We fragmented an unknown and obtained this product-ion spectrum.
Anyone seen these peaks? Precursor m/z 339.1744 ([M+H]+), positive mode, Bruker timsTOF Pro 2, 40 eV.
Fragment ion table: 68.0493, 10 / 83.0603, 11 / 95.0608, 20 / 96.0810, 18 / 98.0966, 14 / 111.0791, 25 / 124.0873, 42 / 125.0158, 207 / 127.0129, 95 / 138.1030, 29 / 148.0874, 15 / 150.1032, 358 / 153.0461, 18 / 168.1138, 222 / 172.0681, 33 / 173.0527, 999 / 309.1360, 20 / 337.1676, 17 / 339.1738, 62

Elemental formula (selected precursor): C15H21F2N6O+. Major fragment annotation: 173.0527 C7H7F2N2O+; 172.0681 C7H8F2N3+; 124.0873 C6H10N3+. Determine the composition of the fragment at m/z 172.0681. C7H8F2N3+. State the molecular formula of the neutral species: C15H20F2N6O. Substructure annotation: amide; pyrazole. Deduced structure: CCc1nc2n(n1)CC(NC(=O)c1cn(CC(F)F)nc1C)CC2.
